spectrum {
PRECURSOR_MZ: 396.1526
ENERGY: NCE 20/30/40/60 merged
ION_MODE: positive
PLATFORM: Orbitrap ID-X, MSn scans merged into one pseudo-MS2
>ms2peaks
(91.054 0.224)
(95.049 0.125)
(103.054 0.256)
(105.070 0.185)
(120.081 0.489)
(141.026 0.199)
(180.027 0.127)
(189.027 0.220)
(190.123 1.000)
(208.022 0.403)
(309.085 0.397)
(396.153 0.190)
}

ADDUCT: [M+H]+
CANDIDATE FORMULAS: C17H17N9O3 (-0.3 ppm), C19H20F3N3O3 (-0.9 ppm), C15H24F6NO2P (+1.1 ppm), C16H27ClFN3O3S (+1.9 ppm), C12H26ClF3N5O2P (-2.9 ppm); 67 CHNOPSFCl formulas within 5 ppm
FORMULA: C19H20F3N3O3
DIAGNOSTIC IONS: 91.054 = benzyl/tropylium
RDBE: 10
SMILES: O=C(NC(CN1CCOCC1)c1ccccc1)c1cc(C(F)(F)F)c[nH]c1=O
